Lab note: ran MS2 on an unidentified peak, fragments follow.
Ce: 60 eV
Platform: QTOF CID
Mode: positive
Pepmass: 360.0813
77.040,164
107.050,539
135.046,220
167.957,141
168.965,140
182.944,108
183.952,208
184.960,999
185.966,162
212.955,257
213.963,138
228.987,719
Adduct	[M+H]+
Formula	C15H22BrNO4
Smiles	COc1cc(Br)c(CNCC2(O)CCOCC2)cc1OC
